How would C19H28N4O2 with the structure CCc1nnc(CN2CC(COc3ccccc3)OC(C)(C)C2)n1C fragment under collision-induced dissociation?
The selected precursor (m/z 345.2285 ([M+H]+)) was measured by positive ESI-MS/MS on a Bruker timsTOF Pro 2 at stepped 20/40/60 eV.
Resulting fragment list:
{"productMz": [84.0813, 98.0608, 98.0971, 112.0874, 140.1076, 141.1150, 234.1496, 345.2291], "h": [0.035, 0.114, 0.089, 0.026, 0.042, 0.025, 1.000, 0.388], "ion": ["C5H10N+", "C5H8NO+", "C6H12N+", "C5H10N3+", "C8H14NO+", "C6H13N4+", "C14H20NO2+", "C19H29N4O2+"]}
